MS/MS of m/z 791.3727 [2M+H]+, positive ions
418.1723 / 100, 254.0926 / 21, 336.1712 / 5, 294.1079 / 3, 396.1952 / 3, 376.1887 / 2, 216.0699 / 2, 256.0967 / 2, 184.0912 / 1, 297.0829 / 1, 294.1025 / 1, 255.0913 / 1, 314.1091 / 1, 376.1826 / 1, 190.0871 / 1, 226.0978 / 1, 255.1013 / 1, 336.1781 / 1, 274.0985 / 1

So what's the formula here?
C20H24F3N3O2
Compound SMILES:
CC(Cc1nc(CC(=O)NC2CCCCC2)no1)c1cccc(C(F)(F)F)c1
Instrument:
Bruker timsTOF Pro 2
Energy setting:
60 eV
CCS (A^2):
265.8
